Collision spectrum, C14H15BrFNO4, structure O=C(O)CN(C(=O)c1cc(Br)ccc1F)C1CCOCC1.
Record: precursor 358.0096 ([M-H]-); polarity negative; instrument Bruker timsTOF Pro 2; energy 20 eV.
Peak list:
m/z (Th)	Height (%)	assignment
78.919	34	Br-
172.941	23	C6H3BrF-
208.948	21	C8H4BrNO-
294.013	100	C13H13BrNO2-
338.004	3	C14H13BrNO4-
358.008	26	C14H14BrFNO4-
Ion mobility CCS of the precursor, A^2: 183.5
